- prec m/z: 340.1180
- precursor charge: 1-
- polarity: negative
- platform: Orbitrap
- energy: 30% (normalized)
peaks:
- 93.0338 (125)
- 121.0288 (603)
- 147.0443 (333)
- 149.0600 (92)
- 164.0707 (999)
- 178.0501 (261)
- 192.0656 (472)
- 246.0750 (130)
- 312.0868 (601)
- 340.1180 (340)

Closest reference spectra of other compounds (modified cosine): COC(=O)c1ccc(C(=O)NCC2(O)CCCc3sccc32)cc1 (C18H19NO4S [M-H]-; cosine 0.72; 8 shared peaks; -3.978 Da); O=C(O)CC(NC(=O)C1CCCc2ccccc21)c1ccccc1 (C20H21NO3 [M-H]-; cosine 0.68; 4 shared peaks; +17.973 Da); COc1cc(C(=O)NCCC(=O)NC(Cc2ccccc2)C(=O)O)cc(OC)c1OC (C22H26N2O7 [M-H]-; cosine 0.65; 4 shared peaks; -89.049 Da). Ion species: [M-H]-. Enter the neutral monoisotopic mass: 341.1263. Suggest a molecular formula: C19H19NO5. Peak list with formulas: 312.0868 C17H14NO5-; 246.0750 C13H12NO4-; 192.0656 C10H10NO3-; 178.0501 C9H8NO3-; 164.0707 C9H10NO2-; 147.0443 C9H7O2-; 121.0288 C7H5O2-; 93.0338 C6H5O-. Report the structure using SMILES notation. COC(=O)c1ccc(C(=O)NCC2(O)CCOc3ccccc32)cc1.
